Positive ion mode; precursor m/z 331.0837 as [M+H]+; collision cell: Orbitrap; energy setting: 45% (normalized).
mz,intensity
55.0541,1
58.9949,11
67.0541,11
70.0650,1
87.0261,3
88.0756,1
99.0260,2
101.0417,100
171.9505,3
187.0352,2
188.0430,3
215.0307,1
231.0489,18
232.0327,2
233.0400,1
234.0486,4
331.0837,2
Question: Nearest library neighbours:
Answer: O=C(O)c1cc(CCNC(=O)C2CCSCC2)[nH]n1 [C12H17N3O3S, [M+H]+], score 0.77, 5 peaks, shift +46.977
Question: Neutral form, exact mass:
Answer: 330.0762
Question: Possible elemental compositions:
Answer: C13H13F3N4OS (+0.6 ppm), C17H18Cl2F2 (+3.2 ppm), C18H10N4O3 (+3.4 ppm); 43 CHNOPSFCl formulas within 5 ppm
Question: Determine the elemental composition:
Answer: C13H13F3N4OS
Question: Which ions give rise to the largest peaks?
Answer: 231.0489 C8H6F3N4O+, 101.0417 C5H9S+, 87.0261 C4H7S+, 67.0541 C5H7+, 58.9949 C2H3S+
Question: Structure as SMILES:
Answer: O=C(NC1CCCSC1)c1nc(C(F)(F)F)n2ccncc12
